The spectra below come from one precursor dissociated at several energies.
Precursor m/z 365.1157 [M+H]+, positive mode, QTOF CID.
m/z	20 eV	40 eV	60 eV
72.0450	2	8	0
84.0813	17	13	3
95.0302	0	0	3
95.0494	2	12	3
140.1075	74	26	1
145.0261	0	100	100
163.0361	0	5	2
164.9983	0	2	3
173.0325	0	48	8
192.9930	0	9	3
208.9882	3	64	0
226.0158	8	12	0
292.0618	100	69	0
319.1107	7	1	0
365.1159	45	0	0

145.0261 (C7H4F3+) becomes the base peak at high energy, while 292.0618 (C12H13F3NO2S+) holds that role at low energy.
1. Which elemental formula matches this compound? C15H19F3N2O3S
2. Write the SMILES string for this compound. CCNC(=O)C1(NS(=O)(=O)c2ccc(C(F)(F)F)cc2)CCCC1
3. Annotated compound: N-ethyl-1-[4-(trifluoromethyl)benzenesulfonamido]cyclopentane-1-carboxamide
